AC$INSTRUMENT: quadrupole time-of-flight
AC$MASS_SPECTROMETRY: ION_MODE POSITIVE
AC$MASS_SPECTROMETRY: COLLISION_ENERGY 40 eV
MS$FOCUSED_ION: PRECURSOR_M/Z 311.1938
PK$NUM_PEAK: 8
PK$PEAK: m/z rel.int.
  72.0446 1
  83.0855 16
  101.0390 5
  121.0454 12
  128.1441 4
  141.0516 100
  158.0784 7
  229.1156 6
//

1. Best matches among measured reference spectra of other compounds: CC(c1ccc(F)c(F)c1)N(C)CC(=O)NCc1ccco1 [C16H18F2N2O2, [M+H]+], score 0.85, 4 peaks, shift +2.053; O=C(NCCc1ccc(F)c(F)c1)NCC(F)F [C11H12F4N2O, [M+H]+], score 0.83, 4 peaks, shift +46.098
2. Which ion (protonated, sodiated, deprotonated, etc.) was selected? [M+H]+
3. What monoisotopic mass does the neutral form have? 310.1857
4. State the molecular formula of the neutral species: C17H24F2N2O
5. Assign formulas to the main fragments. 229.1156 C11H15F2N2O+; 158.0784 C8H10F2N+; 141.0516 C8H7F2+; 128.1441 C8H18N+; 101.0390 C8H5+; 83.0855 C6H11+
6. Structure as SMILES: CCN(C(=O)NCCc1c(F)cccc1F)C1CCCCC1
7. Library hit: 3-cyclohexyl-1-[2-(2,6-difluorophenyl)ethyl]-3-ethylurea
